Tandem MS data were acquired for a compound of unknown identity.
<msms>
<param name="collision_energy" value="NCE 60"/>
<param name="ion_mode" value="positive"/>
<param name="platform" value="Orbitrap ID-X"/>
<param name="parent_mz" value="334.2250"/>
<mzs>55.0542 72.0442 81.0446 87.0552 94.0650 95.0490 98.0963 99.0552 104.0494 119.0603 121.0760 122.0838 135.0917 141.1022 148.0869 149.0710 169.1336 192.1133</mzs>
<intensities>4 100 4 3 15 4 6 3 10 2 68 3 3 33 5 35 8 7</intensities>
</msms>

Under [M+H]+, neutral M equals 334.2250 - 1.0073 = 333.2177 Da.
4 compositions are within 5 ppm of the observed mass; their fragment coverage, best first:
C17H27N5O2 +3.7 ppm, 100%
C14H28FN5O3 +0.3 ppm, 59%
C15H32N3O3P -1.2 ppm, 59%
Highest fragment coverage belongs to C17H27N5O2, which deviates by +3.7 ppm and has RDBE 7.
Fragment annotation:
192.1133 C10H14N3O+, loss of C7H14N2O
169.1336 C9H17N2O+, loss of C8H11N3O
149.0710 C8H9N2O+, loss of C9H19N3O
141.1022 C7H13N2O+, loss of C10H15N3O
121.0760 C7H9N2+, loss of C10H19N3O2
104.0494 C7H6N+, loss of C10H22N4O2
98.0963 C6H12N+, loss of C11H16N4O2
94.0650 C6H8N+, loss of C11H20N4O2
72.0442 C3H6NO+, loss of C14H22N4O
Explained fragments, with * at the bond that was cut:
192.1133 *CCN(*)C(=O)C1CCn2cncc2C1
169.1336 *CCN(CC(*)(C)C)C(=O)N(C)C
149.0710 *C(=O)C1CCn2cncc2C1
121.0760 *C1CCn2cncc2C1
In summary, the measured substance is N1(C(=O)N(C)C)CCN(C(=O)C2CCn3cncc3C2)C(C)(C)C1, of composition C17H27N5O2.
WARNING: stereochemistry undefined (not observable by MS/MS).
